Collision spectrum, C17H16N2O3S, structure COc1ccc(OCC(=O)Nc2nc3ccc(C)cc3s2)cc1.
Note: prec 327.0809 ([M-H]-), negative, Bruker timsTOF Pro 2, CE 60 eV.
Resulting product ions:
big peaks (above 30% of base peak):
108.0216 [C6H4O2-]	162.0262 [C8H6N2S-]
mid-size peaks (5-30%):
148.0227 [C8H6NS-]
